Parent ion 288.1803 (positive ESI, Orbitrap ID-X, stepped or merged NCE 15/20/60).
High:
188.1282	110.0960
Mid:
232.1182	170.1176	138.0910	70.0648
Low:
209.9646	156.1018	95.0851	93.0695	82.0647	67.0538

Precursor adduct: [M+H]+. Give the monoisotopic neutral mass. 287.1733. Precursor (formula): C14H26NO5+. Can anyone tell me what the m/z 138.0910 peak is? C8H12NO+. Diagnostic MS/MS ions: 70.0648 = pyrrolinium (proline/pyrrolidine immonium). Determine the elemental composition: C14H25NO5. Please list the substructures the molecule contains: ester; alcohol; methoxy; carbamate; pyrrolidine. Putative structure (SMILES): COC(=O)C(C)C(O)C1CCCN1C(=O)OC(C)(C)C. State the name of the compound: N-Boc-dolaproine-methyl.
